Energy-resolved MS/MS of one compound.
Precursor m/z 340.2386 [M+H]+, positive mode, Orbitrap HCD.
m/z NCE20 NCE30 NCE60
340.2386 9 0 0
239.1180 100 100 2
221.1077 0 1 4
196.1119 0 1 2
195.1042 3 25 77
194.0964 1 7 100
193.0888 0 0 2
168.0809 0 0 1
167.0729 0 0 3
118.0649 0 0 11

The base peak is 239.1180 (C15H15N2O+) when the collision energy is low and 194.0964 (C14H12N+) when it is high.
Formula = C21H29N3O
Class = Pyridines and derivatives / Pheniramines
Smiles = CC(C)N(CCC(C(N)=O)(c1ccccc1)c1ccccn1)C(C)C
Name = disopyramide
